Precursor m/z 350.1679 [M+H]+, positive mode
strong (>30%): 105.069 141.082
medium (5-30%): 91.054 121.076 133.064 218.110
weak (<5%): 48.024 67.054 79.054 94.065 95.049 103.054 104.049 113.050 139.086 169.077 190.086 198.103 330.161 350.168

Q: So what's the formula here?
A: C18H21F2N3O2
Q: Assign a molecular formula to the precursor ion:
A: C18H22F2N3O2+
Q: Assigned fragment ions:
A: 218.110 C9H14F2N3O+, 141.082 C7H10FN2+, 105.069 C8H9+
Q: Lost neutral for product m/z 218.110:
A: C9H8O
Q: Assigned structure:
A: C1CC(F)(F)CCC1c1noc(CNC(=O)CCc2ccccc2)n1
Q: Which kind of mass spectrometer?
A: Orbitrap ID-X
Q: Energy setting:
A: NCE 20/30/60 merged
